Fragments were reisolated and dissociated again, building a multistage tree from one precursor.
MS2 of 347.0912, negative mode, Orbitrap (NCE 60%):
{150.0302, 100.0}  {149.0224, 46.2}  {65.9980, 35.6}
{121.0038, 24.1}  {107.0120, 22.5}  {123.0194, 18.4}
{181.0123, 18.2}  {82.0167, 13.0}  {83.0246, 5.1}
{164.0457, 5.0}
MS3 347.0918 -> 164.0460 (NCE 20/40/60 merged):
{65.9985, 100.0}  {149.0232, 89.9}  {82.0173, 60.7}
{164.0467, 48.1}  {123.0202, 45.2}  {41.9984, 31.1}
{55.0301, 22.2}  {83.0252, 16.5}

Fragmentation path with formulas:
C16H16ClN4O3- -(C9H10ClNO)-> C7H6N3O2-
1. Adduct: [M+Cl]-
2. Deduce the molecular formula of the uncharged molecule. C16H16N4O3
3. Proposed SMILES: Cc1cccc(C)c1NC(=O)Cn1cnc2onc(C)c2c1=O
4. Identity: N-(2,6-DIMETHYLPHENYL)-2-{3-METHYL-4-OXO-4H,5H-[1,2]OXAZOLO[5,4-D]PYRIMIDIN-5-YL}ACETAMIDE
